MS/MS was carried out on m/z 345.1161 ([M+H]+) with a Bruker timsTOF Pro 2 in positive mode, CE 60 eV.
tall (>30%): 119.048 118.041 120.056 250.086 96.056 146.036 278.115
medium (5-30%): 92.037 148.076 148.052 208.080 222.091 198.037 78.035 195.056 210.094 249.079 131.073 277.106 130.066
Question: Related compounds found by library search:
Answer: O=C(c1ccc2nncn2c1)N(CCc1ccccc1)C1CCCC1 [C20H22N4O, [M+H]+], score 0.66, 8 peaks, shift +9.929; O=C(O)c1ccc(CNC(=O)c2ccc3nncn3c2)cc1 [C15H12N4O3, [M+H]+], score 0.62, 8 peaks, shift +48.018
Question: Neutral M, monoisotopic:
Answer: 344.1085
Question: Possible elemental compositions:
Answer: C17H14F2N4O2 (+1.0 ppm), C12H17F5N4S (-1.7 ppm), C13H25ClO6S (+8.1 ppm); 87 CHNOPSFCl formulas within 10 ppm
Question: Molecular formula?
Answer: C17H14F2N4O2
Question: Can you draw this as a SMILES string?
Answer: O=C(c1ccc2nncn2c1)N1CCCc2cc(OC(F)F)ccc21
